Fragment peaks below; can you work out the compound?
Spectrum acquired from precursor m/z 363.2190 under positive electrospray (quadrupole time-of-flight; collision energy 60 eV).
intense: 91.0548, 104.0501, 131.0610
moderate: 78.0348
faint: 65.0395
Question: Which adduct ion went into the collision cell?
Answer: [M+H]+
Question: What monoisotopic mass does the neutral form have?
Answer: 362.2107
Question: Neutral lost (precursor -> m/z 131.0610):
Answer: C14H20N2O
Question: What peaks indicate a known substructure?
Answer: 91.0548 = benzyl/tropylium
Question: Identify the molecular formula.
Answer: C22H26N4O
Question: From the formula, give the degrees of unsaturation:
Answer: 12
Question: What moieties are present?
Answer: amide, tertiary amine, benzene ring, pyridine, piperidine, pyrazole
Question: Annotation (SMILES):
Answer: CC1(C(=O)NCc2cnn3ccccc23)CCN(Cc2ccccc2)CC1
